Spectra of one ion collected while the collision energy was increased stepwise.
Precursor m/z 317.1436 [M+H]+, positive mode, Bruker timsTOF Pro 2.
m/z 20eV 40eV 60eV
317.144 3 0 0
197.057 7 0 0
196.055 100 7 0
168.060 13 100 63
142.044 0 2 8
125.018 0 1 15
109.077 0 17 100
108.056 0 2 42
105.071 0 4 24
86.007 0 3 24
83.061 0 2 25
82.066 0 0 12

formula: C16H20N4OS
smiles: Cc1cc(N)nc(SC(C)C(=O)NCCc2ccccc2)n1
